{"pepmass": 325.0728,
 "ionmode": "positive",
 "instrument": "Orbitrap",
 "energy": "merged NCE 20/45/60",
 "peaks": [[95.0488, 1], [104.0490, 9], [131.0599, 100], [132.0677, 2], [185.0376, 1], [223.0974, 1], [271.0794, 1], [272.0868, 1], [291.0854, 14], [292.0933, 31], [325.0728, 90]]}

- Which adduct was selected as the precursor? [M+H]+
- What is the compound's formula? C14H11F3N4S
- What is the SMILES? c1ccc2[nH]c(CSc3nc(C)cc(C(F)(F)F)n3)nc2c1
